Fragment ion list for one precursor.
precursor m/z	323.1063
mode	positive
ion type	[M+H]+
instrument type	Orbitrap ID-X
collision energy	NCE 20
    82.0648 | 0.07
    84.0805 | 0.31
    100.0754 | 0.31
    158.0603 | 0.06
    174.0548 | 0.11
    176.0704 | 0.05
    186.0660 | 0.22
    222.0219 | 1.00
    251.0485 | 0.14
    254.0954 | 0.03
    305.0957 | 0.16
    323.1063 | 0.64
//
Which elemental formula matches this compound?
C15H18N2O4S
SMILES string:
Cc1nc(-c2ccc(S(=O)(=O)N3CCC(CO)C3)cc2)co1
